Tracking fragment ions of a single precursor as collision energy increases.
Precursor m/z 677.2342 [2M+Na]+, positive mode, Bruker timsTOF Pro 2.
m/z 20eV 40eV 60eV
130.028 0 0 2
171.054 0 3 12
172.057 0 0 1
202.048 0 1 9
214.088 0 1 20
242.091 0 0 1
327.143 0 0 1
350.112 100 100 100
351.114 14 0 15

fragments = 350.112 C17H17N3NaO4+; 171.054 C10H7N2O+
formula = C17H17N3O4
smiles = COc1cccc(-c2noc(C(C)NC(=O)c3ccoc3C)n2)c1
